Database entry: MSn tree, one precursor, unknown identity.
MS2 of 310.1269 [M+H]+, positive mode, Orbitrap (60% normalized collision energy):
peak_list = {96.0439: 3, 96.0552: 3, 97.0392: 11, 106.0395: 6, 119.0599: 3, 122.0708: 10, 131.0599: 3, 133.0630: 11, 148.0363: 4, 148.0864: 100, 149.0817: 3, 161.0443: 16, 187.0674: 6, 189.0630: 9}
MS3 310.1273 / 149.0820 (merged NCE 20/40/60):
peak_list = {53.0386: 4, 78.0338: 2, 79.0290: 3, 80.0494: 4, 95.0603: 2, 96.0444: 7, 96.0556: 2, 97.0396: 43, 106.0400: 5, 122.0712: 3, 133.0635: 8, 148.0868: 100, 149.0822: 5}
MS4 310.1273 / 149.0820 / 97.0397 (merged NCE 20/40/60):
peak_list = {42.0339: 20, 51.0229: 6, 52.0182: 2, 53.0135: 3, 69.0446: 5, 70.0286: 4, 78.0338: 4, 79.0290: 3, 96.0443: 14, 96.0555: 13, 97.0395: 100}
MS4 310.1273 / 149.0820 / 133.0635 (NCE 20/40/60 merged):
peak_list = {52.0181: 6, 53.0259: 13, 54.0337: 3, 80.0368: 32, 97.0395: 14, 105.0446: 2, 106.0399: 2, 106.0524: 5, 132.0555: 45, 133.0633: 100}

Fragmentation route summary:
C14H15F3N5+, minus C7H6F3N gives C7H9N4+, minus H2N gives C7H7N3+
1. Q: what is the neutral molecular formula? C14H14F3N5
2. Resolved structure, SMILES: FC(F)(F)c1cc(N2CCN(c3ncccn3)CC2)ccn1
